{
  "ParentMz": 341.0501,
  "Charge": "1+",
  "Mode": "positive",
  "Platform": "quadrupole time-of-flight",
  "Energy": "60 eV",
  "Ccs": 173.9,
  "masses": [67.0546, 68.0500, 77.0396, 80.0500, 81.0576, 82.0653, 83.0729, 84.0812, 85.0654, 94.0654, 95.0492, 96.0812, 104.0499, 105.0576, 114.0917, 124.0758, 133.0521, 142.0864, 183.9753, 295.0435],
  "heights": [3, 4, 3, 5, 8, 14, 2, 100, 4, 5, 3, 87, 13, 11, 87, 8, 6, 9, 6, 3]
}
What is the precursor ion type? [M+H]+
Candidate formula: C14H17BrN2O3
Ring/double-bond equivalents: 7
SMILES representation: CC1(C(=O)O)CCCN1CC(=O)Nc1ccc(Br)cc1
